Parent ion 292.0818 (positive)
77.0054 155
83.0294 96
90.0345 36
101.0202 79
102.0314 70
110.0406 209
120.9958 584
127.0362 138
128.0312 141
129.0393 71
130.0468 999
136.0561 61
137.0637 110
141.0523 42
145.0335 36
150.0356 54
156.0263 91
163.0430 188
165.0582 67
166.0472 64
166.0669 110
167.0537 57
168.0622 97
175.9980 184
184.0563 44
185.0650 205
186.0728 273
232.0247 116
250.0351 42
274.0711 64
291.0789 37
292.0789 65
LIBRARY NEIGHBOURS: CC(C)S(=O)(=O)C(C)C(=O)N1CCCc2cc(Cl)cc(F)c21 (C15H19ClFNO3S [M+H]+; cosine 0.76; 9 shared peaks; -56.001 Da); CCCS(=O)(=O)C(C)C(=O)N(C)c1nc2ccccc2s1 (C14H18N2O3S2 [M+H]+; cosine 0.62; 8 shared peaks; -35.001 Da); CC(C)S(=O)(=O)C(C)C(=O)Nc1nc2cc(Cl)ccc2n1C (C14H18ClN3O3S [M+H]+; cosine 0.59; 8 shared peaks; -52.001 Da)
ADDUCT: [M+H]+
CANDIDATE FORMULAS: C12H15F2NO3S (+1.6 ppm), C10H17F4NS2 (+2.3 ppm), C8H14N5O5P (+4.4 ppm), C6H16F2N5O2PS (+5.1 ppm), C8H15F2NO8 (-7.0 ppm); 40 CHNOPSFCl formulas within 10 ppm
FORMULA: C12H15F2NO3S
SMILES: CC(C)S(=O)(=O)C(C)C(=O)Nc1cc(F)ccc1F
INSTRUMENT: Bruker timsTOF Pro 2
COLLISION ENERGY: stepped 20/40/60 eV
CCS: 159.5
